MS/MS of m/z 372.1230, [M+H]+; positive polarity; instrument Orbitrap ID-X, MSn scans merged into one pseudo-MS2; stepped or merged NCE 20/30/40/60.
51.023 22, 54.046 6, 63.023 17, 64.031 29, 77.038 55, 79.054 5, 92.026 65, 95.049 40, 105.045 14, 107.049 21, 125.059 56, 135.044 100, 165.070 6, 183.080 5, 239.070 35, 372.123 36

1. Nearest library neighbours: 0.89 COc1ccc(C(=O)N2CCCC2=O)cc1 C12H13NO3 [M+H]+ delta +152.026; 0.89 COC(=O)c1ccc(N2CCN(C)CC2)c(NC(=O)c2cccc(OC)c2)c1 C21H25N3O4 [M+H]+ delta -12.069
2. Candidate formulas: C23H17NO4 (-0.1 ppm), C12H22FN3O7S (-1.4 ppm), C14H26ClNO6S (-3.3 ppm); 53 CHNOPSFCl formulas within 5 ppm
3. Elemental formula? C23H17NO4
4. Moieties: amide, methoxy, benzene ring
5. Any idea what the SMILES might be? COc1cccc(C(=O)Nc2oc3ccccc3c(=O)c2-c2ccccc2)c1
